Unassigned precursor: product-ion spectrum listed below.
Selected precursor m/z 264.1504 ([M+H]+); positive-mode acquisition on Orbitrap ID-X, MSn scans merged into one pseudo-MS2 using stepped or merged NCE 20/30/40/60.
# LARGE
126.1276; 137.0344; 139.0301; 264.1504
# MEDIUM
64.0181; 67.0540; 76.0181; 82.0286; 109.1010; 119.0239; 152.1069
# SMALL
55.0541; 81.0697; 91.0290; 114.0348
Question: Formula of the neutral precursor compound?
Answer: C14H18FN3O
Question: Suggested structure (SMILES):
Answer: O=C(Nc1ccc(F)nc1)N1CC2CCCC(C2)C1
Question: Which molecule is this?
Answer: N-(6-fluoropyridin-3-yl)-3-azabicyclo[3.3.1]nonane-3-carboxamide
